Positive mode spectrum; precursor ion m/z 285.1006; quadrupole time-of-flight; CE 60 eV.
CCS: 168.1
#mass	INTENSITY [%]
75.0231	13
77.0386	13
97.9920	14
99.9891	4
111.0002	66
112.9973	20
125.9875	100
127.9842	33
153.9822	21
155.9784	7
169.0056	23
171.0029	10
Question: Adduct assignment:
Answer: [M+H]+
Question: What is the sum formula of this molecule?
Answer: C13H17ClN2O3
Question: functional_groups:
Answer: amide, methoxy, secondary amine, benzene ring, morpholine, aryl chloride
Question: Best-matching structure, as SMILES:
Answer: COc1ccc(Cl)cc1C(=O)NCC1CNCCO1
